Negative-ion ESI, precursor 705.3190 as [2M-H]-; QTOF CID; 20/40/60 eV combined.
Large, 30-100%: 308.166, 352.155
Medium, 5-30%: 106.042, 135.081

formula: C21H23NO4
precursor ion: C42H45N2O8-
fragments: 352.155 C21H22NO4-, 308.166 C20H22NO2-, 135.081 C9H11O-, 106.042 C7H6O-
name: 1-[2-(4-ethoxyphenyl)acetyl]-3-phenylpyrrolidine-3-carboxylic acid
smiles: CCOc1ccc(CC(=O)N2CCC(C(=O)O)(c3ccccc3)C2)cc1
